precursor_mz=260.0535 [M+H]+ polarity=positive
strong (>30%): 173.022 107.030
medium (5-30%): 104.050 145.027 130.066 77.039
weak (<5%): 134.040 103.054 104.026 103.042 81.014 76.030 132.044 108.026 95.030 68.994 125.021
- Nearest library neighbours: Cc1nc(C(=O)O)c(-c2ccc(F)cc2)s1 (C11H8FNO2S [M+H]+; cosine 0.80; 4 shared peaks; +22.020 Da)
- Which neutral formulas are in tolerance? C7H18NO3PS2 (-1.3 ppm), C8H9F4NO4 (-2.1 ppm), C11H8F3NO3 (+2.3 ppm), C17H9NS (+2.5 ppm), C7H10N5O4P (-3.2 ppm); 26 CHNOPSFCl formulas within 10 ppm
- Best-fit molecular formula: C11H8F3NO3
- Peak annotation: 104.050 C7H6N+; 103.042 C7H5N+; 77.039 C6H5+
- Neutral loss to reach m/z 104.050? C4H3F3O3
- Molecular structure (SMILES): COC(=O)c1cc2c(OC(F)(F)F)cccc2[nH]1
- Instrument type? Bruker timsTOF Pro 2
- Energy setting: 60 eV
- CCS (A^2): 150.1
